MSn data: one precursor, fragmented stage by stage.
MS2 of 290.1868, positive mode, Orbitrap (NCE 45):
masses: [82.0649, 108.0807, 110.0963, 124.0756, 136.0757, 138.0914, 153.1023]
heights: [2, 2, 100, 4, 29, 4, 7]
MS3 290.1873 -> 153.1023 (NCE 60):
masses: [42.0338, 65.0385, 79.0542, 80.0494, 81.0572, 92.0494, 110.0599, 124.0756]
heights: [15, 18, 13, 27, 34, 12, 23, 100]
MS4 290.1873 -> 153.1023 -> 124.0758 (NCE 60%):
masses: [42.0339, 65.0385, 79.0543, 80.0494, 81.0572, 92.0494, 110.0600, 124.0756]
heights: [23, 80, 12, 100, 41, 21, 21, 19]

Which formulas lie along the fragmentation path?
C16H24N3O2+ -(C8H11NO)-> C8H13N2O+ -(CH3N)-> C7H10NO+
Q: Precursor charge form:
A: [M+H]+
Q: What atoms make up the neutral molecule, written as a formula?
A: C16H23N3O2
Q: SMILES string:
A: COc1cc(CCNC(=O)C23CCCC2NCC3)ccn1
